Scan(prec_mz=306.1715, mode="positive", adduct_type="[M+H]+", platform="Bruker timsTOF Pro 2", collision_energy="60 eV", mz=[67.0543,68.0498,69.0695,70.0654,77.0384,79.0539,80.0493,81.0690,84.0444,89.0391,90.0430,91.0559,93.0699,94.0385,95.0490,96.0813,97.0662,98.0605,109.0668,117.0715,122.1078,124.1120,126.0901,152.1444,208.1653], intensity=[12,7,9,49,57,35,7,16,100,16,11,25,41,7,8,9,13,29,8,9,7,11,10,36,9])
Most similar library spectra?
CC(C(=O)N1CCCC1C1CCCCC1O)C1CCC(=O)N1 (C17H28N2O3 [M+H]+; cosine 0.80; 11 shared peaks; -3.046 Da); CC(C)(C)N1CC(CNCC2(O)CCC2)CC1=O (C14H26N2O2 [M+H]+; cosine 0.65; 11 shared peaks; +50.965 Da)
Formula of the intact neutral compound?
C17H23NO4
Main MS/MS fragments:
98.0605 C5H8NO+; 93.0699 C7H9+; 91.0559 C7H7+; 84.0444 C4H6NO+; 81.0690 C6H9+; 79.0539 C6H7+; 77.0384 C6H5+; 70.0654 C4H8N+
Annotated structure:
OCc1cccc(OC(C)C(=O)N2CC3(CCCOC3)C2)c1
What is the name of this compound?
2-[3-(hydroxymethyl)phenoxy]-1-{6-oxa-2-azaspiro[3.5]nonan-2-yl}propan-1-one
